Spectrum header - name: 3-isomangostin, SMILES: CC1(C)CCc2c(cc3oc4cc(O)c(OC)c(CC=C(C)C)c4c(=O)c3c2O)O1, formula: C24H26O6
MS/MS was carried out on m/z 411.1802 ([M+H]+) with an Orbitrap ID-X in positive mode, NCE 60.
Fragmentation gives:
Tall (> 30 %): 299.0550 [C16H11O6+]. Medium (5–30 %): 284.0318 [C15H8O6+], 271.0600 [C15H11O5+], 355.1175 [C20H19O6+], 243.0651 [C14H11O4+], 297.0394 [C16H9O6+], 337.1067 [C20H17O5+], 322.0835 [C19H14O5+].
